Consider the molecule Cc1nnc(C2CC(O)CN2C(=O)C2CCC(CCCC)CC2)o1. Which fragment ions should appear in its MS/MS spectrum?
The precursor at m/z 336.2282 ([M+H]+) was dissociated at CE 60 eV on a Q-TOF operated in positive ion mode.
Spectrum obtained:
Large, above 30% of base peak | 86.060 [C4H8NO+] 83.086 [C6H11+]
Medium, 5-30% | 85.040 [C3H5N2O+] 68.050 [C4H6N+] 97.102 [C7H13+]
Small, below 5% | 81.070 [C6H9+] 69.070 [C5H9+]
Collision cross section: 190.2
